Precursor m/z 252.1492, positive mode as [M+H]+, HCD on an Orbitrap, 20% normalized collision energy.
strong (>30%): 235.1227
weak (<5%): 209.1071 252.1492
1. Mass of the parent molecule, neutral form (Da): 251.1422
2. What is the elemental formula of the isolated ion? C16H18N3+
3. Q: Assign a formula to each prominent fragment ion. 235.1227 C16H15N2+
4. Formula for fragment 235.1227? C16H15N2+
5. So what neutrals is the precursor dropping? H3N (ammonia) to 235.1227
6. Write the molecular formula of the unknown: C16H17N3
7. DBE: 10
8. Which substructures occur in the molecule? primary amine, benzene ring, imidazole
9. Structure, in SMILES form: Cc1cccc2nc(C(C)N)n(-c3ccccc3)c12
10. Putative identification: (R)-1-(7-METHYL-1-PHENYL-1H-BENZO[D]IMIDAZOL-2-YL)ETHANAMINE
